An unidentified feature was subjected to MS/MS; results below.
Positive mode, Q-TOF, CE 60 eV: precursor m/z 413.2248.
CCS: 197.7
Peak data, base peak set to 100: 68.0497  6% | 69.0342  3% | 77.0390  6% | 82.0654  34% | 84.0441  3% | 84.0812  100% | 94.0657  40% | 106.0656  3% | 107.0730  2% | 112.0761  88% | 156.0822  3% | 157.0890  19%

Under [M+H]+, neutral M equals 413.2248 - 1.0073 = 412.2175 Da.
Formula: C24H29FN2O3, +3.2 ppm, RDBE 11 (one of 84 candidates at 10 ppm).
Reading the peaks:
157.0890 C11H11N+, loss of C13H19FNO3
112.0761 C6H10NO+, loss of C18H20FNO2
94.0657 C6H8N+, loss of C18H22FNO3
84.0812 C5H10N+, loss of C19H20FNO3; tetrahydropyridinium (piperidine type)
82.0654 C5H8N+, loss of C19H22FNO3
Bond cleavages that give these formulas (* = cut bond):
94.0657 *Nc1cccc(*)c1
84.0812 *C1CCN(*)CC1
82.0654 *C1CCN(*)CC1
It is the C24H29FN2O3 compound drawn as CC(C)(C)C(=O)N1CCC(C(=O)Nc2cccc(COc3cccc(F)c3)c2)CC1.
